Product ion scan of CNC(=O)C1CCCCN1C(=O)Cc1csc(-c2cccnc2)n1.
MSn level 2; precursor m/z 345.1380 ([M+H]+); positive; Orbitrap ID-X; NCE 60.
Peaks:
```text
[56.0493,5%] = C3H6N+
[70.9947,8%]
[84.0804,100%] = C5H10N+
[110.0597,6%] = C6H8NO+
[175.0322,20%] = C9H7N2S+
[203.0272,3%] = C10H7N2OS+
```
